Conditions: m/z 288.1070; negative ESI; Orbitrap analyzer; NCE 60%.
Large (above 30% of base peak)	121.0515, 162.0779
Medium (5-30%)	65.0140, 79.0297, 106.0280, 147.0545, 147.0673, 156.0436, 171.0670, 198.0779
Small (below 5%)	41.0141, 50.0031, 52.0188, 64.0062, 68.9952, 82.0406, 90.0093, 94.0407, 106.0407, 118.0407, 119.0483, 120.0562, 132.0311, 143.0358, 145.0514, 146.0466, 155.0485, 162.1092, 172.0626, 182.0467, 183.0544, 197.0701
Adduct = [M-H]-
Formula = C11H14F3N5O
Smiles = Cc1nc(NC(CO)CC(F)(F)F)c2cnn(C)c2n1
